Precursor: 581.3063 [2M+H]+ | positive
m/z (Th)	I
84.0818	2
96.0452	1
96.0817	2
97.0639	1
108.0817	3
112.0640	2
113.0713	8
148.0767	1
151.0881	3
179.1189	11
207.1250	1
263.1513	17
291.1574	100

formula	C13H18N6O2
rdbe	8
groups	amide, pyrazole
smiles	Cn1nncc1CC(=O)NC1CCCC1Oc1cn[nH]c1
instrument	Bruker timsTOF Pro 2
collision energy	20/40/60 eV combined
ccs	234.2
